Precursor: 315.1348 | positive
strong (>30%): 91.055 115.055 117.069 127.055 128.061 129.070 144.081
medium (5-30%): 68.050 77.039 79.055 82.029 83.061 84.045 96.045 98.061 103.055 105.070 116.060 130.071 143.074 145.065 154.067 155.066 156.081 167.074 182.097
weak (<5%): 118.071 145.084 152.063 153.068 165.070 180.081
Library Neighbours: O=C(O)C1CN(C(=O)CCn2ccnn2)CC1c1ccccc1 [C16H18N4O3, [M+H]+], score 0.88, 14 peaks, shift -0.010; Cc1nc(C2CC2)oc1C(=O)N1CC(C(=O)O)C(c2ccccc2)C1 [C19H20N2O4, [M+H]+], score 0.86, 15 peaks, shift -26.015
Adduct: [M+H]+
Formula: C17H18N2O4
Precursor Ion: C17H19N2O4+
Fragments: 129.070 C10H9+, 128.061 C10H8+, 127.055 C10H7+
Diagnostic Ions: 91.055 = benzyl/tropylium; 77.039 = phenyl
Smiles: Cc1nc(C)c(C(=O)N2CC(C(=O)O)C(c3ccccc3)C2)o1
Instrument: Bruker timsTOF Pro 2
Collision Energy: 60 eV
